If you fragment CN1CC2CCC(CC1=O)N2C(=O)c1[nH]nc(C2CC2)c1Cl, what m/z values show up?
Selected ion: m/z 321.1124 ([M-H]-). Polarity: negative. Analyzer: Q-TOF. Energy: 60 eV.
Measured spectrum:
| m/z | rel. int. | ion |
|---|---|---|
| 73.9798 | 100 |  |
| 105.0447 | 4 | C6H5N2- |
| 117.0471 | 4 |  |
| 136.0391 | 4 | C7H6NO2- |
| 141.0221 | 51 | C6H6ClN2- |
| 166.0193 | 3 | C7H5ClN3- |
| 167.0237 | 6 |  |
